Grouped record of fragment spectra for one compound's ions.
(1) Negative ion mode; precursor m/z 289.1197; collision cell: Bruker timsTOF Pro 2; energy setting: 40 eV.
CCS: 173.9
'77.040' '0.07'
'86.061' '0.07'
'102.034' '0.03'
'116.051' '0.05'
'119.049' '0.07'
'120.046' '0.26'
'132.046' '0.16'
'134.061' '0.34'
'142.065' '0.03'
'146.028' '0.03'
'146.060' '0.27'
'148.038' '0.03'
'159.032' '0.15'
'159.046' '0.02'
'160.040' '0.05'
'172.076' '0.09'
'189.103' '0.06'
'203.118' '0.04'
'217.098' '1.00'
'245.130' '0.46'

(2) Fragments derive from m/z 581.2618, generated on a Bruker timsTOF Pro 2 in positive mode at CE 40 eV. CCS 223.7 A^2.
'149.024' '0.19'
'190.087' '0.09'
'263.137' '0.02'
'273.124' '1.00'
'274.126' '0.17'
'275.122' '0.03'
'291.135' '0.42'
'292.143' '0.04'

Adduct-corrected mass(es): 290.1270 from 289.1197 as [M-H]-, 290.1273 from 581.2618 as [2M+H]+.
1. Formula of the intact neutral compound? C15H18N2O4
2. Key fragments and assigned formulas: from the [M-H]- precursor, 245.130 C14H17N2O2-; 217.098 C12H13N2O2-; 146.060 C9H8NO-; 134.061 C8H8NO-; 120.046 C7H6NO-
3. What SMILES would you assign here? CCN1CCCN(C(=O)c2cccc(C(=O)O)c2)CC1=O
